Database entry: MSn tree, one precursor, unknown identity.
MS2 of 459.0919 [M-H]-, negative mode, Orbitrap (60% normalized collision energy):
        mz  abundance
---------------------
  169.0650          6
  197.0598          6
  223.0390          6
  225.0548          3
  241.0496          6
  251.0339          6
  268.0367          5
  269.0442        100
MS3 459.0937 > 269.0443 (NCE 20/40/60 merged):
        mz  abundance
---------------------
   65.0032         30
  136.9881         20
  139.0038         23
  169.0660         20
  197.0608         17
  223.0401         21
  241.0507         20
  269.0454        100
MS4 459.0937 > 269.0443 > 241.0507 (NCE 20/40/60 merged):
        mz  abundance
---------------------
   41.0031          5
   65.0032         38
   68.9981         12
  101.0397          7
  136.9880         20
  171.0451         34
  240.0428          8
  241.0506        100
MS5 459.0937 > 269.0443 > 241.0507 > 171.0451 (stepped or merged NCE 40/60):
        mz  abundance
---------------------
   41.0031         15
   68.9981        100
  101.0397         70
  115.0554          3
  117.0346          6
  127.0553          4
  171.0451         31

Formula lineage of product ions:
C22H19O11- -(C7H10O6)-> C15H9O5- -(CO)-> C14H9O4-
formula: C22H20O11
name: Baicalin methyl ester
smiles: COC(=O)C1OC(Oc2cc3oc(-c4ccccc4)cc(=O)c3c(O)c2O)C(O)C(O)C1O
